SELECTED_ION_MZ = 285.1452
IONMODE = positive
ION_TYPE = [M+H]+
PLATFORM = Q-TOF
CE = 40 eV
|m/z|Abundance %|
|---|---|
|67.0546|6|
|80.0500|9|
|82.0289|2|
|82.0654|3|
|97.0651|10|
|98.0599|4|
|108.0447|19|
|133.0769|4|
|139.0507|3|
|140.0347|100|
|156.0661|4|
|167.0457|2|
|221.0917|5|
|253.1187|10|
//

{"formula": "C13H20N2O5", "smiles": "COCc1cc(C(=O)N2CC(OC)CC2COC)no1", "name": "3-[(2S,4S)-4-methoxy-2-(methoxymethyl)pyrrolidine-1-carbonyl]-5-(methoxymethyl)-1,2-oxazole"}
